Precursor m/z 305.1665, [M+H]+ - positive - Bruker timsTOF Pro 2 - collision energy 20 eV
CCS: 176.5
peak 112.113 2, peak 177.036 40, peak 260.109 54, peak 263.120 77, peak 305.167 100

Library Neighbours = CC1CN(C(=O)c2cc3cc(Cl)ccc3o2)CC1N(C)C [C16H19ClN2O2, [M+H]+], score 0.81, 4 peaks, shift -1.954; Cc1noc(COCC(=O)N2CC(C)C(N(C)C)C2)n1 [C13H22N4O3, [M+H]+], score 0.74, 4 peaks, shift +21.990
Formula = C17H21FN2O2
Precursor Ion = C17H22FN2O2+
Fragments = 263.120 C14H16FN2O2+, 260.109 C15H15FNO2+, 177.036 C10H6FO2+
Smiles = Cc1c(C(=O)N2CC(C)C(N(C)C)C2)oc2c(F)cccc12
